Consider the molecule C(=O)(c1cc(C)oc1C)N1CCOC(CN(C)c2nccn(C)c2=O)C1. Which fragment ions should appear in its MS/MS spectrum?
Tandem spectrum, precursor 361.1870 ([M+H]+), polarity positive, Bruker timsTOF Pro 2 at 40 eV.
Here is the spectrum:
mz <- c(123.045, 178.098, 152.083, 196.109, 81.034)
intensity <- c(100, 15, 8, 7, 3)
annotation <- c("C7H7O2+", "C9H12N3O+", "C7H10N3O+", "C9H14N3O2+", "C5H5O+")
